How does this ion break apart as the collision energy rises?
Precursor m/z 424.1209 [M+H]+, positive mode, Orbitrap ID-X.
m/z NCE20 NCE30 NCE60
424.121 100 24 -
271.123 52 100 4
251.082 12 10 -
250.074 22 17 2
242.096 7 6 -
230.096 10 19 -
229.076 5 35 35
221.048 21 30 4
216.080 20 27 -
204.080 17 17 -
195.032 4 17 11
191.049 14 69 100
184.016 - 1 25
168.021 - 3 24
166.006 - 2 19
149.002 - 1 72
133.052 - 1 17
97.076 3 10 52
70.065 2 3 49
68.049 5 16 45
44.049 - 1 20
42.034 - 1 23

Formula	C18H22ClN5O3S
Smiles	CC(C)n1cnc(S(=O)(=O)N(C)C2CN(Cc3noc4ccc(Cl)cc34)C2)c1
